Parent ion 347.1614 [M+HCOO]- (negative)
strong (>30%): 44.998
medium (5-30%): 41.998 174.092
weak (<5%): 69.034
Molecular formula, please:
C17H22N2O3
Substructure-indicative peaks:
41.998 = cyanate
Identify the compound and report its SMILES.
NC(=O)C1(O)CCN(C(=O)C2(Cc3ccccc3)CC2)CC1
Instrument:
Orbitrap ID-X
Which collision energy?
NCE 60%
